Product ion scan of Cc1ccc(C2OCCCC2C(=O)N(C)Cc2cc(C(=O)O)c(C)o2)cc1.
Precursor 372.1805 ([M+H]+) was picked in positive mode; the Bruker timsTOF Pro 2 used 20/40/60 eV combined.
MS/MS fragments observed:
FAINT, below 5%: 93.034 [C6H5O+] 131.086 [C10H11+] 168.066 [C8H10NO3+] 354.170 [C21H24NO4+] | MODERATE, 5-30%: 79.018 [C5H3O+] 105.070 [C8H9+] 159.081 [C11H11O+] 203.107 [C13H15O2+] 229.086 234.149 [C14H20NO2+] 372.182 [C21H26NO5+] | INTENSE, above 30% of base peak: 121.029 [C7H5O2+] 139.039 [C7H7O3+]
